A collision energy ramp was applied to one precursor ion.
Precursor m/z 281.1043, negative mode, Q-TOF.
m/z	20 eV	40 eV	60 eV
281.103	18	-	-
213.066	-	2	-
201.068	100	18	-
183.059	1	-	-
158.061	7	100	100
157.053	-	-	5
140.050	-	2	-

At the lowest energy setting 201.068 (C11H9N2O2-) is the base peak; at the highest, 158.061 (C10H8NO-) is.
1. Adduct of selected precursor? [M-H]-
2. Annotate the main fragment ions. 201.068 C11H9N2O2-, 158.061 C10H8NO-
3. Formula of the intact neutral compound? C15H14N4O2
4. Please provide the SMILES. Cc1c(C(=O)NCc2ncc[nH]2)c(O)nc2ccccc12
